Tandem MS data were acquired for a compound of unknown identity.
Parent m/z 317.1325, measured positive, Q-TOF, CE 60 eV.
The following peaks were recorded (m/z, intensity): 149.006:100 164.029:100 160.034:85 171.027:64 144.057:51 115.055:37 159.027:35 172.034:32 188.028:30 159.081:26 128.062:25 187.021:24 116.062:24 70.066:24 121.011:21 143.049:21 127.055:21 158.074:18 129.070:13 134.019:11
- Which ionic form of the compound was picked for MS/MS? [M+H]+
- Which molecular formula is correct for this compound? C17H20N2O2S
- What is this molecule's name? N-{[4-(4-methoxyphenyl)thiophen-2-yl]methyl}pyrrolidine-2-carboxamide
- Resolved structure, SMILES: COc1ccc(-c2csc(CNC(=O)C3CCCN3)c2)cc1
